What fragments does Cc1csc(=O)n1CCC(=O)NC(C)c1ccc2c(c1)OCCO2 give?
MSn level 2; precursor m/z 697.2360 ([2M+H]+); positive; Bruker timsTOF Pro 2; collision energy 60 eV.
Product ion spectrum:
119.0493 54
163.0724 172
163.0759 999
164.0699 28
170.0261 28
